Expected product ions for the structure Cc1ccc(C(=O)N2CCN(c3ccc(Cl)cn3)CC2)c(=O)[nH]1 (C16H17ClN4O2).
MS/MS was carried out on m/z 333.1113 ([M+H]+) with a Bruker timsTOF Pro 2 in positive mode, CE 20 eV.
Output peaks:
peak_mz  norm. int.
136.0398  100
179.0824  9
198.0799  60
333.1116  94
CCS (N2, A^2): 172.2
